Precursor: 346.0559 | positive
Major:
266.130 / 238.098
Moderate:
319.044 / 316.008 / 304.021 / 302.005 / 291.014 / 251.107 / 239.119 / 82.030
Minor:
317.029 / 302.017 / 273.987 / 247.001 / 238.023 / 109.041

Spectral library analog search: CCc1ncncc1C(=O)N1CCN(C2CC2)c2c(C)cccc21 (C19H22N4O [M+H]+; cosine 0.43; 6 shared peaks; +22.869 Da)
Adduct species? [M+H]+
Exact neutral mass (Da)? 345.0477
Which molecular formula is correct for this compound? C16H16BrN3O
Key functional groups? amide, benzene ring, pyrimidine, aryl bromide
Connectivity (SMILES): CCc1cc(Br)cc2c1N(C(=O)c1cncnc1)CCC2
Instrument: Bruker timsTOF Pro 2
Which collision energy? 40 eV
CCS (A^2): 245.9
